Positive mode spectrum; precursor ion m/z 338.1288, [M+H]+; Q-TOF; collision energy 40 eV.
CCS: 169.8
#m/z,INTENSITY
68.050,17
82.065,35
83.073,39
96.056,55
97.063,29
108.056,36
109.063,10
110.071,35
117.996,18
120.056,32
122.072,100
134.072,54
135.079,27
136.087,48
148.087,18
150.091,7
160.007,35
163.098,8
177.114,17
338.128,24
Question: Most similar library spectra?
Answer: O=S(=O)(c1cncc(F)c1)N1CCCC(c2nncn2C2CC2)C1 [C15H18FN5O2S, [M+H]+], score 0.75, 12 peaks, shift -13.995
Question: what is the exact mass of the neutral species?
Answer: 337.1209
Question: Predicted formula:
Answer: C14H19N5O3S
Question: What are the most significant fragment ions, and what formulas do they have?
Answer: 160.007 C5H6NO3S+; 136.087 C7H10N3+; 134.072 C7H8N3+; 122.072 C6H8N3+; 110.071 C5H8N3+; 108.056 C5H6N3+; 96.056 C4H6N3+; 83.073 C5H9N+
Question: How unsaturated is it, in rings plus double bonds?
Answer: 8
Question: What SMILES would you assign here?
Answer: Cc1noc(C)c1S(=O)(=O)N1CCCN(c2ncccn2)CC1
